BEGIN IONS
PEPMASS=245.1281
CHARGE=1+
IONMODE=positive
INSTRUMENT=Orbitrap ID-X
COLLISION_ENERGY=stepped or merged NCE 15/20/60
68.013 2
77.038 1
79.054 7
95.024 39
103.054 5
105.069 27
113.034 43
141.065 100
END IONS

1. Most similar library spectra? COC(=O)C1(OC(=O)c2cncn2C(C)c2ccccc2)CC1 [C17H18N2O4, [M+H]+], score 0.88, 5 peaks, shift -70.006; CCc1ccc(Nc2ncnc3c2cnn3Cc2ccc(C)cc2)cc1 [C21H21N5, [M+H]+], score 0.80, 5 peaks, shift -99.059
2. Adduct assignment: [M+H]+
3. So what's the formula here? C14H16N2O2
4. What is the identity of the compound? Etomidate
5. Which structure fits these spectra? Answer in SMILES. CCOC(=O)c1cncn1C(C)c1ccccc1
